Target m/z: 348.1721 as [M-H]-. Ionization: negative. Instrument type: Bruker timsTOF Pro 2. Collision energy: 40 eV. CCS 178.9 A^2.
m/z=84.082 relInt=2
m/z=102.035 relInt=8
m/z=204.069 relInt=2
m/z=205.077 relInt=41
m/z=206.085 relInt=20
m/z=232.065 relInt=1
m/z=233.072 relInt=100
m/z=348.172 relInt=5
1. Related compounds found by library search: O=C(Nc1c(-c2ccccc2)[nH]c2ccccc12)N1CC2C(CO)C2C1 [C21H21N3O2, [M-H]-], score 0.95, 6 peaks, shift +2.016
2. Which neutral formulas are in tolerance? C21H23N3O2 (+1.0 ppm), C11H24FN9OS (-4.2 ppm), C9H20F5N9 (+9.1 ppm), C11H26F3N5O2S (+9.9 ppm); 39 CHNOPSFCl formulas within 10 ppm
3. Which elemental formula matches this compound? C21H23N3O2
4. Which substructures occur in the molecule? urea; benzene ring; indole
5. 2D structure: CC1CN(C(=O)Nc2c(-c3ccccc3)[nH]c3ccccc23)CCCO1
